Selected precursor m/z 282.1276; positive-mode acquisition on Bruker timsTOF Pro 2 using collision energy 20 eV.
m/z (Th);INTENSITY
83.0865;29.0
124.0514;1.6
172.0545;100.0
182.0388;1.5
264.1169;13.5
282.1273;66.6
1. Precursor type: [M+H]+
2. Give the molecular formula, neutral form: C13H19N3O2S
3. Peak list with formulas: 264.1169 C13H18N3OS+, 172.0545 C6H10N3OS+, 83.0865 C6H11+
4. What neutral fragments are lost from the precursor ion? H2O (water) to 264.1169
5. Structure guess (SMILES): C=C(C)CC(C)C(=O)NCc1cc(=O)nc(SC)[nH]1
